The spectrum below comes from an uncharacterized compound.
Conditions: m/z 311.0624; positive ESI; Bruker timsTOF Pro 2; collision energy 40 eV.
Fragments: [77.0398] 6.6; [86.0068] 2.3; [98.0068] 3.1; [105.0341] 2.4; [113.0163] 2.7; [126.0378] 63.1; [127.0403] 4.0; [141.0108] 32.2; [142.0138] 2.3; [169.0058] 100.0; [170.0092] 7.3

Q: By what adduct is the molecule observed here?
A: [M+H]+
Q: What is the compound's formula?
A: C14H15ClN2O2S
Q: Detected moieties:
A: amide, phenol, benzene ring, thiazole, aryl chloride
Q: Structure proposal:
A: C(=O)(NC(C)(C)c1nccs1)c1cc(Cl)c(O)cc1C
